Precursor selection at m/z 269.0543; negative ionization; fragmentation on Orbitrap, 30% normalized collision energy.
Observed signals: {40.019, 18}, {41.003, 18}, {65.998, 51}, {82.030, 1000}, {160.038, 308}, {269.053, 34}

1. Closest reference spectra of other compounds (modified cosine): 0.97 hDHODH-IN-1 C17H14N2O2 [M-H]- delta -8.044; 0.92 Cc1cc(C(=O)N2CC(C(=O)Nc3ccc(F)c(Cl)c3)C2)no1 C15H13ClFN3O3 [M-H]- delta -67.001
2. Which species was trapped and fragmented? [M-H]-
3. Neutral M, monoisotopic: 270.0616
4. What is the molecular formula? C12H9F3N2O2
5. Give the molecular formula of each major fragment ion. 160.038 C7H5F3N-; 82.030 C4H4NO-; 65.998 C3NO-
6. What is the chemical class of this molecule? Benzenoids > Benzene and substituted derivatives > Anilides
7. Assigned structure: C(F)(F)(F)c1ccc(NC(=O)c2cnoc2C)cc1
8. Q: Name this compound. leflunomide
